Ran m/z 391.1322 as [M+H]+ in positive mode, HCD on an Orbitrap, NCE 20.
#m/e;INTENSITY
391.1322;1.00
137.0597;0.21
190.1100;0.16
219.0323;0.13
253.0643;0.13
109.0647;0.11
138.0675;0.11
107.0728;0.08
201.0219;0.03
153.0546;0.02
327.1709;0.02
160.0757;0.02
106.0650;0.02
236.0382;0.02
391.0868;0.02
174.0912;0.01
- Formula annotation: C19H22N2O5S
- Compound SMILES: COc1ccc(OC)c(S(=O)(=O)NCC2CC(=O)N(c3ccccc3)C2)c1
